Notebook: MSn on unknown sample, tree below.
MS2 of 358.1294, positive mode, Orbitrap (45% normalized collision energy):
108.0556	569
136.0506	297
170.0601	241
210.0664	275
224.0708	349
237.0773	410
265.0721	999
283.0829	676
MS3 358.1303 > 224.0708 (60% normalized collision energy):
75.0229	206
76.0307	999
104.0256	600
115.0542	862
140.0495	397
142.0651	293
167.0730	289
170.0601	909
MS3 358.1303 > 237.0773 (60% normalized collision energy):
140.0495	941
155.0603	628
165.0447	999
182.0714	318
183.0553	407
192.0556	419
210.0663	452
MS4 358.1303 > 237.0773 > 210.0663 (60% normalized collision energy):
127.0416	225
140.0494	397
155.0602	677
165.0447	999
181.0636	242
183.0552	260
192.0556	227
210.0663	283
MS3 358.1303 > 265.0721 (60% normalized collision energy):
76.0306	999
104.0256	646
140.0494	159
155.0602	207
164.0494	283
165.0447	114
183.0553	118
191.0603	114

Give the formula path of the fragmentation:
C20H16N5O2+ -(C6H6N4)-> C14H10NO2+
C20H16N5O2+ -(C7H7NO)-> C13H9N4O+ -(CHN)-> C12H8N3O+
C20H16N5O2+ -(C6H7N)-> C14H9N4O2+
adduct: [M+H]+
formula: C20H15N5O2
smiles: O=C(Nc1ccccc1)c1cccc(C(=O)Nc2ccc3nncn3c2)c1
